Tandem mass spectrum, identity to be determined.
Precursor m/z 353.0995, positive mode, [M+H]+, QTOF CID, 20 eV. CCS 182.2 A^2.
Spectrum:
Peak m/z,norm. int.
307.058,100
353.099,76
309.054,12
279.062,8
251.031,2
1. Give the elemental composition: C16H20N2O3S2
2. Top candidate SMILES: CCOC(=O)C(C)CCc1nc2sc3c(c2c(=O)[nH]1)CCCS3
